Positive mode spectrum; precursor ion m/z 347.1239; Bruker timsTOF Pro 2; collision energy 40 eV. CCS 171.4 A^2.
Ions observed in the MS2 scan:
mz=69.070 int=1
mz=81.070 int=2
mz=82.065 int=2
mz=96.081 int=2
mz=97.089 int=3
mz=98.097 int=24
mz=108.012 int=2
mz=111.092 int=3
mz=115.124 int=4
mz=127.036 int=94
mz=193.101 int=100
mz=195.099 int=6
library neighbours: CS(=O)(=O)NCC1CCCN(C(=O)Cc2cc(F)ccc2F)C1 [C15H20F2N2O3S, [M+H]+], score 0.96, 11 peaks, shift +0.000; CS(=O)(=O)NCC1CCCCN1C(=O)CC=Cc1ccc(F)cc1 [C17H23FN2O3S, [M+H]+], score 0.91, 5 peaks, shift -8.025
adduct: [M+H]+
candidate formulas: C15H20F2N2O3S (+1.0 ppm), C9H23ClN6O4S (-6.9 ppm), C15H17F3N2O4 (+7.5 ppm), C13H14N8O4 (+8.2 ppm); 88 CHNOPSFCl formulas within 10 ppm
formula: C15H20F2N2O3S
fragments: 127.036 C7H5F2+, 115.124 C6H15N2+, 98.097 C6H12N+
smiles: Fc1cccc(F)c1CC(=O)N1CCCC(CNS(C)(=O)=O)C1
name: N-({1-[2-(2,6-difluorophenyl)acetyl]piperidin-3-yl}methyl)methanesulfonamide
